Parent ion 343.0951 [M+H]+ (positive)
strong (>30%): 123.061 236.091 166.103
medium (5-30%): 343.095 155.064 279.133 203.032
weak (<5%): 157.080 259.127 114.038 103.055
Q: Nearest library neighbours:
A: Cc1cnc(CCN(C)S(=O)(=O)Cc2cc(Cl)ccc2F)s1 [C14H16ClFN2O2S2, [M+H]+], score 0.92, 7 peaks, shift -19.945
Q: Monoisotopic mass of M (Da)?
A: 342.0872
Q: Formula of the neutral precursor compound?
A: C15H19FN2O2S2
Q: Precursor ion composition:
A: C15H20FN2O2S2+
Q: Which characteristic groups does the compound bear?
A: sulfonamide, benzene ring, thiazole, aryl fluoride
Q: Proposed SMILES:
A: c1cc(CS(=O)(=O)N(C)CCc2ncc(C)s2)c(F)cc1C
Q: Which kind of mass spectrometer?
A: Bruker timsTOF Pro 2
Q: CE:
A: 20 eV
Q: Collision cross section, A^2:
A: 174.3
